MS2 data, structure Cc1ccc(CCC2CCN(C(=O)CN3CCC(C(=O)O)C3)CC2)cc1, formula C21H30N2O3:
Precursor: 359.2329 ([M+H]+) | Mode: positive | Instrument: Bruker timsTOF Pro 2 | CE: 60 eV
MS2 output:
70.0652:53 82.0650:59 83.0491:43 110.0603:110 128.0710:999
Collision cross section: 201.2
